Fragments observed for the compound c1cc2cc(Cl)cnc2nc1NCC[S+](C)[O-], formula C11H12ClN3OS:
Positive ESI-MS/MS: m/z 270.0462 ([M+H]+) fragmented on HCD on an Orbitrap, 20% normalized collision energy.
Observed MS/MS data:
Peak m/z = 270.046 252.035 207.056 206.048 204.032 180.032
intensity = 0.045 0.328 0.030 1.000 0.199 0.025
assignment = [C11H13ClN3OS+] [C11H11ClN3S+] [C10H10ClN3+] [C10H9ClN3+] [C10H7ClN3+] [C8H7ClN3+]
